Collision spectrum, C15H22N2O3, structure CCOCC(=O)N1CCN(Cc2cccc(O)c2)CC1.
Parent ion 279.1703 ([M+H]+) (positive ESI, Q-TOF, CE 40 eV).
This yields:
77.0396:16[C6H5+] 79.0551:7[C6H7+] 107.0497:100[C7H7O+]
